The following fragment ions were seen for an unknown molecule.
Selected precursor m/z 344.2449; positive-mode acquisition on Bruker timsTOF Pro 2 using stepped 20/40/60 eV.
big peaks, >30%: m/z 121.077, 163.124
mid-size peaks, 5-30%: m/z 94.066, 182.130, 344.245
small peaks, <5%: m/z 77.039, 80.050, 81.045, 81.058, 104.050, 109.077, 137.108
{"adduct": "[M+H]+", "formula": "C19H29N5O", "smiles": "CCn1nc(C)c(CC(=O)NC2CCCc3cn(C(C)C)nc32)c1C"}
